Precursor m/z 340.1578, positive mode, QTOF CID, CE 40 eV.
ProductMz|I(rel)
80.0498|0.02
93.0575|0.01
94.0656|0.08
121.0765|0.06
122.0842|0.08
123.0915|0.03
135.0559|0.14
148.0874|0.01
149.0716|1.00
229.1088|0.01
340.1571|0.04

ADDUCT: [M+H]+
FORMULA: C18H18FN5O
FRAGMENTS: 149.0716 C8H9N2O+, 135.0559 C7H7N2O+, 123.0915 C7H11N2+, 121.0765 C7H9N2+
GROUPS: amide, benzene ring, pyridine, pyrazole, aryl fluoride
SMILES: Cc1c(NC(=O)c2ccc(N(C)C)nc2)cnn1-c1ccccc1F
